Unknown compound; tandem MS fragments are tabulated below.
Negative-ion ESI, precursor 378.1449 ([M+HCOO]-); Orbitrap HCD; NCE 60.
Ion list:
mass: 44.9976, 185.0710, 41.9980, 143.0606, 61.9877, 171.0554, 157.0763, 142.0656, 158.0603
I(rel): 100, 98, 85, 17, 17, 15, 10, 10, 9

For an [M+HCOO]- ion, the uncharged species has mass 378.1449 - 44.9982 = 333.1467 Da.
Tolerance 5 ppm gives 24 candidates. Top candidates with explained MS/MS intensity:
C13H16FN9O +1.5 ppm, 100%
C20H19N3O2 -3.1 ppm, 100%
C16H15N9 +5.0 ppm, 95%
Fragment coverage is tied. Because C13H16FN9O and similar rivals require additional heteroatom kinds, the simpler C20H19N3O2 is chosen (-3.1 ppm; RDBE 13).
Main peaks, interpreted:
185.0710 C11H9N2O-, loss of C10H11NO3
171.0554 C10H7N2O-, loss of C11H13NO3
157.0763 C10H9N2-, loss of C11H11NO4
143.0606 C9H7N2-, loss of C12H13NO4
142.0656 C10H8N-, loss of C11H12N2O4
41.9980 CNO-, loss of C20H20N2O3; cyanate
Bond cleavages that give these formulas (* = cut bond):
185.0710 *Cn1cnc(-c2ccccc2)cc1=O
171.0554 *n1cnc(-c2ccccc2)cc1=O
Record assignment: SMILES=C(C(=O)NC(C)c1ccccc1)n1cnc(-c2ccccc2)cc1=O; formula=C20H19N3O2
